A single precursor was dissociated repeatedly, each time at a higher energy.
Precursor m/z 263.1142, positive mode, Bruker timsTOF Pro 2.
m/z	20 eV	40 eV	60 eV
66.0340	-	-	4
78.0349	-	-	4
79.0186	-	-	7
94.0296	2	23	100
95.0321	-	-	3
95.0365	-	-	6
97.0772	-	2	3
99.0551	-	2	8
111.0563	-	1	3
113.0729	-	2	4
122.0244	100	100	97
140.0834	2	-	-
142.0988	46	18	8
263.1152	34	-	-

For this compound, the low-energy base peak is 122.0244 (C6H4NO2+) and the high-energy base peak is 94.0296 (C5H4NO+).
adduct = [M+H]+
formula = C12H14N4O3
smiles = N1(C(=O)c2ccc(=O)[nH]c2)CCN2C(=O)NCC2C1
name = 7-(6-hydroxypyridine-3-carbonyl)-octahydroimidazo[1,5-a]pyrazin-3-one
